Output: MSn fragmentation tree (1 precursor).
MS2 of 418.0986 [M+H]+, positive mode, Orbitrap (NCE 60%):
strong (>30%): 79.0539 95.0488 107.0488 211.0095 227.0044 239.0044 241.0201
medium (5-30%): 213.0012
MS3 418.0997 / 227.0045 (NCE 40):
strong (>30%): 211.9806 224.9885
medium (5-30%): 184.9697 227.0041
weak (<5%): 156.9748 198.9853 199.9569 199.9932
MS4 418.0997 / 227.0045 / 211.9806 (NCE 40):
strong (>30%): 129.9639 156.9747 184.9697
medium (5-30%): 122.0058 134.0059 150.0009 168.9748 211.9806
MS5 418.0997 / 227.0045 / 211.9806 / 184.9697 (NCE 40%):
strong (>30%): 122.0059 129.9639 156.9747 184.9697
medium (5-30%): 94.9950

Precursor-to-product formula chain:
C20H21ClN3O3S+, minus C11H13NO2 gives C9H8ClN2OS+, minus CH3 gives C8H5ClN2OS+, minus CHN gives C7H4ClNOS+
1. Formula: C20H20ClN3O3S
2. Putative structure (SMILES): COc1ccc(Cl)c2sc(N3CCN(C(=O)COc4ccccc4)CC3)nc12
